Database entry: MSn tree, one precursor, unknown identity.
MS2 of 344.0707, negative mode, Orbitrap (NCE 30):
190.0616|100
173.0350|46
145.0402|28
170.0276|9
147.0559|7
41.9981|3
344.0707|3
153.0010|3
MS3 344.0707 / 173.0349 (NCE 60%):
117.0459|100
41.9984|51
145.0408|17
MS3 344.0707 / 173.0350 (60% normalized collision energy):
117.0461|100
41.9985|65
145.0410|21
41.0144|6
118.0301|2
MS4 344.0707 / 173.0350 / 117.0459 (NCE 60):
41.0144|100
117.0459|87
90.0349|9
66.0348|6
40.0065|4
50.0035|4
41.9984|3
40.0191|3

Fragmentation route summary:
C16H14N3O4S-, minus C7H9NO2S gives C9H5N2O2-, minus C2O2 gives C7H5N2-
- The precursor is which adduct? [M-H]-
- Which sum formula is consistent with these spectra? C16H15N3O4S
- Inferred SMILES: O=C(O)CC(NC(=O)Cn1c(=O)[nH]c2ccccc21)c1cccs1
